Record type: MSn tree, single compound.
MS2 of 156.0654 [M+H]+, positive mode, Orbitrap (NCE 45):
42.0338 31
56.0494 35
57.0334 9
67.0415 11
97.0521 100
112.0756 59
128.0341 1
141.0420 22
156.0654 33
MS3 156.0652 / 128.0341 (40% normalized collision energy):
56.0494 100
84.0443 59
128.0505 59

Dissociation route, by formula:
C7H10NO3+, minus C2H4 gives C5H6NO3+
{"formula": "C7H9NO3", "smiles": "CCc1nc(C)c(C(=O)O)o1"}
